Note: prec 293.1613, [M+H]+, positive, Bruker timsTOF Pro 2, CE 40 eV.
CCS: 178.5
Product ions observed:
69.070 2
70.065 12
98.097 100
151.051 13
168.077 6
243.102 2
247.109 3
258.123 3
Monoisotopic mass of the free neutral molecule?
292.1535
Precursor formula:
C14H21N4O3+
MS2 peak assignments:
258.123 C14H16N3O2+, 247.109 C13H15N2O3+, 168.077 C7H10N3O2+, 151.051 C7H7N2O2+, 98.097 C6H12N+, 70.065 C4H8N+
Deduce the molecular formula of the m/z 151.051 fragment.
C7H7N2O2+
Assign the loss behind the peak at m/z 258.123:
H5NO
Neutral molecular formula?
C14H20N4O3
How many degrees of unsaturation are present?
7
What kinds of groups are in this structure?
amide; methoxy; secondary amine; pyridine; piperidine
What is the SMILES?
COc1ncc(NC(=O)C2(C)CCCNC2)cc1C(N)=O
